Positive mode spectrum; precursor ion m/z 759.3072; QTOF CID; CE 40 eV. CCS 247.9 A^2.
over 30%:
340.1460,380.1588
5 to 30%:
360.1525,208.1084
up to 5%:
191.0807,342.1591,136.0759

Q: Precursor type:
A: [2M+H]+
Q: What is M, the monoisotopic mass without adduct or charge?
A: 379.1508
Q: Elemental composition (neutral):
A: C19H20F3N3O2
Q: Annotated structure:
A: CNC(=O)c1ccc(CNC(=O)NC(C)c2ccc(C(F)(F)F)cc2)cc1
